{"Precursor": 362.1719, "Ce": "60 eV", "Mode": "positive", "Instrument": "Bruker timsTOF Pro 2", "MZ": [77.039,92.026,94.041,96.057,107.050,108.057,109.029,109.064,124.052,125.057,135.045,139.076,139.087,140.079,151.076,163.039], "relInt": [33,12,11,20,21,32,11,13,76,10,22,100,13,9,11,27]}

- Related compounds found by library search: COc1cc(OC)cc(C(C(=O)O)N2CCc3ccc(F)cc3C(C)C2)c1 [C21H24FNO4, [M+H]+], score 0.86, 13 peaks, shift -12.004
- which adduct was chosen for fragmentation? [M+H]+
- What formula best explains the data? C18H23N3O5
- Annotate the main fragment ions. 163.039 C9H7O3+, 139.076 C8H11O2+, 135.045 C8H7O2+, 124.052 C5H6N3O+, 108.057 C5H6N3+, 107.050 C7H7O+, 96.057 C4H6N3+, 77.039 C6H5+
- What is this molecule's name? 2-(3,5-dimethoxyphenyl)-2-[3-(3-methyl-1,2,4-oxadiazol-5-yl)piperidin-1-yl]acetic acid
- Tentative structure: COc1cc(OC)cc(C(C(=O)O)N2CCCC(c3nc(C)no3)C2)c1
